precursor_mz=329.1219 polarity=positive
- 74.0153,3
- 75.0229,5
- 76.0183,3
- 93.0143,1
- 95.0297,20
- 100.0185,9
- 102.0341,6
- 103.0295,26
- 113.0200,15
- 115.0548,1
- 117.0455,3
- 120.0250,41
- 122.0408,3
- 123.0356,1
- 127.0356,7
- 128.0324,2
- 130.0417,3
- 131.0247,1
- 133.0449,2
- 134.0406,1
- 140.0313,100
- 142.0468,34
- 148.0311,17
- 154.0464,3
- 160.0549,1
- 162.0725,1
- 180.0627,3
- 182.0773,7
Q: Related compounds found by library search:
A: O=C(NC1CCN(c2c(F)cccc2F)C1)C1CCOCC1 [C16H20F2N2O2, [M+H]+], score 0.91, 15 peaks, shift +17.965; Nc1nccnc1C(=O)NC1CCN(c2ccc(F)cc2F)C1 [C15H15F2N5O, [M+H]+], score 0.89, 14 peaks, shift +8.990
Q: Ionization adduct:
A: [M+H]+
Q: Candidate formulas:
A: C16H21FO4S (+0.5 ppm), C9H18F6N4S (-3.1 ppm), C17H14F2N4O (+3.2 ppm), C14H21ClN4OS (+6.6 ppm); 59 CHNOPSFCl formulas within 10 ppm
Q: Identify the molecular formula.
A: C17H14F2N4O
Q: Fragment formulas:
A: 182.0773 C10H10F2N+, 142.0468 C7H6F2N+, 140.0313 C7H4F2N+, 120.0250 C7H3FN+, 113.0200 C6H3F2+, 103.0295 C6H3N2+, 100.0185 C7H2N+, 95.0297 C6H4F+
Q: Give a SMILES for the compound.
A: N#Cc1ccc(C(=O)NC2CCN(c3c(F)cccc3F)C2)nc1
Q: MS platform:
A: Bruker timsTOF Pro 2
Q: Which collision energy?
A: 60 eV
Q: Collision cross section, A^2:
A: 174.7
